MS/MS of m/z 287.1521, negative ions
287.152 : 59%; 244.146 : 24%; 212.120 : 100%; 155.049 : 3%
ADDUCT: [M-H]-
FORMULA: C15H20N4O2
FRAGMENTS: 244.146 C14H18N3O-; 212.120 C13H14N3-
GROUPS: methoxy, urea, benzene ring, pyrazole
SMILES: COc1ccccc1-n1nc(C(C)(C)C)cc1NC(N)=O
INSTRUMENT: Bruker timsTOF Pro 2
COLLISION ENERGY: 20 eV
CCS: 174.2
